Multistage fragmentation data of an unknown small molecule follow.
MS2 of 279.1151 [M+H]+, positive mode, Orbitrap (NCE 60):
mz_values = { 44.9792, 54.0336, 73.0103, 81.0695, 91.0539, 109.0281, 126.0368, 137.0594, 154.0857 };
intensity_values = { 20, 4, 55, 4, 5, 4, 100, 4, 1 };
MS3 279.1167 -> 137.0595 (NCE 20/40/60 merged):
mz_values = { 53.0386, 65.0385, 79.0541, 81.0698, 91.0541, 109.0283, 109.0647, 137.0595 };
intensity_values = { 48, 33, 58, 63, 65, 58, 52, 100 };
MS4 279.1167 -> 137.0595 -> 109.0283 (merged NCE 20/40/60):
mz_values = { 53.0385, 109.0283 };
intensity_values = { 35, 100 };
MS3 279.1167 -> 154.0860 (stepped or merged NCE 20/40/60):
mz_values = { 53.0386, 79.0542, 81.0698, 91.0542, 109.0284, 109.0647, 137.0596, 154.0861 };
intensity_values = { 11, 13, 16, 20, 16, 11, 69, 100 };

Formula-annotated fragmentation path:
C14H19N2O2S+ -(C6H10N2S)-> C8H9O2+ -(C2H4)-> C6H5O2+
C14H19N2O2S+ -(C6H7NS)-> C8H12NO2+
Which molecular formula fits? C14H18N2O2S. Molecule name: N-[1-(4-methyl-1,3-thiazol-2-yl)ethyl]-3-(propan-2-yl)furan-2-carboxamide. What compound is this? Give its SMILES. Cc1csc(C(C)NC(=O)c2occc2C(C)C)n1.
